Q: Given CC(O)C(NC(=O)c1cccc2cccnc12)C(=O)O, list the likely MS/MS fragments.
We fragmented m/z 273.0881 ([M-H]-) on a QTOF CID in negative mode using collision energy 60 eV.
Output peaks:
m/z,Relative intensity,label
72.0090,0.14,C2H2NO2-
115.0538,0.04,
116.0485,0.04,
128.0504,1.00,C9H6N-
130.0669,0.07,C9H8N-
142.0408,0.05,
142.0668,0.05,
165.0371,0.04,
